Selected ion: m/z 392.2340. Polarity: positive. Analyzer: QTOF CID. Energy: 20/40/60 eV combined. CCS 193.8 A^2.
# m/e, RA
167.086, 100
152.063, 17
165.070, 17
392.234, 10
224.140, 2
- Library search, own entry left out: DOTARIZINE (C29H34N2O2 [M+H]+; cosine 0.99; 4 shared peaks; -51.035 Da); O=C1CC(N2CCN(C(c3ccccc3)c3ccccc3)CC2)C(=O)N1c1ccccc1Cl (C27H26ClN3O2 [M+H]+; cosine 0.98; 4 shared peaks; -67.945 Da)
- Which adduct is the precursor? [M+H]+
- So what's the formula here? C24H29N3O2
- From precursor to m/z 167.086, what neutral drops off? C11H19N3O2
- Elucidated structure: OC(COC(c1ccccc1)c1ccccc1)CN1CCC(c2ccn[nH]2)CC1
